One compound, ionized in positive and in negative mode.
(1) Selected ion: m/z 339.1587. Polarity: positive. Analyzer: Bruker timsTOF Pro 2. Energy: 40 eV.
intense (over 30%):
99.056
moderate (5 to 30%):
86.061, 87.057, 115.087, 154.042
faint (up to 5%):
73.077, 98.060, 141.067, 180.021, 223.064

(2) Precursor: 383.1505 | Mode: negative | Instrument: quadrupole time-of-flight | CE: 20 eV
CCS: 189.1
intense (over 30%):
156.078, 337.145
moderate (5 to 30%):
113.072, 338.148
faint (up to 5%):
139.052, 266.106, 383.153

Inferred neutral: 338.1514 from 339.1587 as [M+H]+; 338.1523 from 383.1505 as [M+HCOO]-
Which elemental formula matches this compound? C16H23ClN4O2
Peak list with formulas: from the [M+H]+ precursor, 154.042 C8H9ClN+, 115.087 C5H11N2O+, 99.056 C4H7N2O+, 87.057 C3H7N2O+, 86.061 C4H8NO+
Structure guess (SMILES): CN(C)C(CNC(=O)N1CCNC(=O)CC1)c1ccc(Cl)cc1
